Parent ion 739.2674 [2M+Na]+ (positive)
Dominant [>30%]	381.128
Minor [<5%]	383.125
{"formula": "C16H26N2O3S2", "rdbe": "5", "instrument": "Bruker timsTOF Pro 2", "collision_energy": "40 eV", "ccs": "272.7"}
